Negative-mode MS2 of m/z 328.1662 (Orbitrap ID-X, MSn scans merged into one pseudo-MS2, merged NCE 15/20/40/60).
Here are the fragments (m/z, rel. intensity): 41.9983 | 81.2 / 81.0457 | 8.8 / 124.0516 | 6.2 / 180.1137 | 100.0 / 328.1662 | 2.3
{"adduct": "[M-H]-", "neutral_mass": "329.1739", "candidate_formulas": "C13H24ClN7O (+1.2 ppm), C18H23N3O3 (-1.4 ppm), C13H23F4N3O2 (+2.5 ppm); 18 CHNOPSFCl formulas within 5 ppm", "formula": "C18H23N3O3", "smiles": "Cc1c(C(=O)NCC(C(=O)O)c2ccccc2)cnn1C(C)(C)C"}
